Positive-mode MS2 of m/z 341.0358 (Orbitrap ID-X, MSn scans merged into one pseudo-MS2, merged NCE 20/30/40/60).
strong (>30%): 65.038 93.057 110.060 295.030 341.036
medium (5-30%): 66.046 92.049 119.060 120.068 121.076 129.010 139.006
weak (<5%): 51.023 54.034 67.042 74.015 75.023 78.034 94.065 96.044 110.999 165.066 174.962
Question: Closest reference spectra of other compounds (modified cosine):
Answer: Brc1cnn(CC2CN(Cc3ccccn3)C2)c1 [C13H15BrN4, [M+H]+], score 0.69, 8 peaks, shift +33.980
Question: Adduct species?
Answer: [M+H]+
Question: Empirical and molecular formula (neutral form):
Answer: C14H13ClN2O4S
Question: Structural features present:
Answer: carboxylic acid; sulfonamide; benzene ring; pyridine; aryl chloride
Question: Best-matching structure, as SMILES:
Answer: O=C(O)CN(Cc1ccccn1)S(=O)(=O)c1cccc(Cl)c1
